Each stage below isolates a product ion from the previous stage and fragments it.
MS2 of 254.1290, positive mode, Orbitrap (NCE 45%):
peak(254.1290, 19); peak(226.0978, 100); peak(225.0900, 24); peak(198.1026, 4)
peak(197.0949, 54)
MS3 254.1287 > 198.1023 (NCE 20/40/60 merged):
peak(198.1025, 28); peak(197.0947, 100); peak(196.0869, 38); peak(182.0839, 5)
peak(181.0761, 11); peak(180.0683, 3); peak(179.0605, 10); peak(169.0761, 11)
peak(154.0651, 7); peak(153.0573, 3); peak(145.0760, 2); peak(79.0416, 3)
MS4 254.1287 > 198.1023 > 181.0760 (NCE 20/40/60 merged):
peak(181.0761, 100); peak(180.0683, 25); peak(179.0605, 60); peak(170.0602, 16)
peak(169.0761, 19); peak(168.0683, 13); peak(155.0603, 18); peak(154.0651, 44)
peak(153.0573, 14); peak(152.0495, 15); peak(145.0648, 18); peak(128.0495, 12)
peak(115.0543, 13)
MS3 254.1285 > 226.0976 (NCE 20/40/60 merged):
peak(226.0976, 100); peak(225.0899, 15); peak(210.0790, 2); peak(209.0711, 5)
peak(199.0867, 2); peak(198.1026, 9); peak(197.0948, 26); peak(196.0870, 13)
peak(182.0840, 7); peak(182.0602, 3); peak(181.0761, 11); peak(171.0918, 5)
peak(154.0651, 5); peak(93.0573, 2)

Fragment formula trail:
C15H16N3O+ -(C3H4O)-> C12H12N3+ -(H3N)-> C12H9N2+
C15H16N3O+ -(C2H4)-> C13H12N3O+
adduct	[M+H]+
formula	C15H15N3O
smiles	CCOc1ccc2nc3cc(N)ccc3c(N)c2c1
name	Ethacridine
